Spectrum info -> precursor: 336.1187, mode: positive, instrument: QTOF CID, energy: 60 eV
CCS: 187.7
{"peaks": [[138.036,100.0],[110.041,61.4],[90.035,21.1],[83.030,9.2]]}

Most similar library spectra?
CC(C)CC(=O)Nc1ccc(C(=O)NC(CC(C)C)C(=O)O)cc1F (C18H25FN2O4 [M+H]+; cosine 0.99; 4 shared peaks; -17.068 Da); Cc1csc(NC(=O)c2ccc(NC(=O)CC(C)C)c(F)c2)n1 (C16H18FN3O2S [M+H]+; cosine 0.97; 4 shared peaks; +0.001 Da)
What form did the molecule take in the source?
[M+H]+
Formula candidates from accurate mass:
C8H20ClF2N7OS (+2.3 ppm), C16H18FN3O2S (+3.1 ppm), C14H26NO2PS2 (-8.5 ppm), C10H23FNO8P (-9.3 ppm); 69 CHNOPSFCl formulas within 10 ppm
Identify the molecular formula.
C16H18FN3O2S
Double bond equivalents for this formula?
9
Structure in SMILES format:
Cc1cnc(NC(=O)c2ccc(NC(=O)CC(C)C)c(F)c2)s1
